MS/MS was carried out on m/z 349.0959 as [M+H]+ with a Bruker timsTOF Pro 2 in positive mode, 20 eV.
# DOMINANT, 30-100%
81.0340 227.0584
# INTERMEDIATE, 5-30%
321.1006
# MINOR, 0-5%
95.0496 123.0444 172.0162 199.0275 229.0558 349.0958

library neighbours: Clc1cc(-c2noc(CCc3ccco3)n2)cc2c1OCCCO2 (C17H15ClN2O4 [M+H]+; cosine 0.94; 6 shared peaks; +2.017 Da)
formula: C17H17ClN2O4
fragments: 321.1006 C16H18ClN2O3+; 227.0584 C10H12ClN2O2+; 199.0275 C8H8ClN2O2+; 123.0444 C7H7O2+; 81.0340 C5H5O+
smiles: CCOc1c(Cl)cc(-c2noc(CCc3ccco3)n2)cc1OC
name: 3-(3-chloro-4-ethoxy-5-methoxyphenyl)-5-[2-(furan-2-yl)ethyl]-1,2,4-oxadiazole
